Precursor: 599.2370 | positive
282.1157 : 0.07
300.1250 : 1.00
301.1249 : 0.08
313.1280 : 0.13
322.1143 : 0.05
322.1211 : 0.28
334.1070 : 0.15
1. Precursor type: [2M+H]+
2. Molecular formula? C17H17NO4
3. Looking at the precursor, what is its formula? C34H35N2O8+
4. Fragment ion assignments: 300.1250 C17H18NO4+
5. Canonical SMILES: Cc1cc(C)c(C(=O)O)cc1NC(=O)Cc1ccc(O)cc1
6. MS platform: Bruker timsTOF Pro 2
7. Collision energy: 20 eV
8. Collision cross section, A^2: 237.6
